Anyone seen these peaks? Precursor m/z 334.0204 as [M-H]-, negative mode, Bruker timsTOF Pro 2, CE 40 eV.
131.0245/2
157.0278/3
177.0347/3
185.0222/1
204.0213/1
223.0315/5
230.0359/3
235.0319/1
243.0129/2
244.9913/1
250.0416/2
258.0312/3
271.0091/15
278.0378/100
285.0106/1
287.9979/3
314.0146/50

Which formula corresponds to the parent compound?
C15H8ClF2N3O2
Structural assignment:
O=C(Nc1cc2c(=O)[nH]cnc2cc1F)c1ccc(F)c(Cl)c1
